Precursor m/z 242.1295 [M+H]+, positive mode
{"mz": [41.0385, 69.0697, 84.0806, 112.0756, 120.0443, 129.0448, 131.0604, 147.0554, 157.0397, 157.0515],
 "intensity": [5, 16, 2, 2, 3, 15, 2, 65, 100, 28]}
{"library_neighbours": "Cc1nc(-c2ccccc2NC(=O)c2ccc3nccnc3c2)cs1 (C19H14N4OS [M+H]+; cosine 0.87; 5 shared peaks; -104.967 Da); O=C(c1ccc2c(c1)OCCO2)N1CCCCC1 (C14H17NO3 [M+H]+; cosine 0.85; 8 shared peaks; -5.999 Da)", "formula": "C14H15N3O", "precursor_ion": "C14H16N3O+", "fragments": "157.0397 C9H5N2O+; 129.0448 C8H5N2+; 69.0697 C5H9+; 41.0385 C3H5+", "smiles": "O=C(c1ccc2nccnc2c1)N1CCCCC1", "name": "Ampalex", "instrument": "Orbitrap ID-X", "collision_energy": "NCE 60%"}
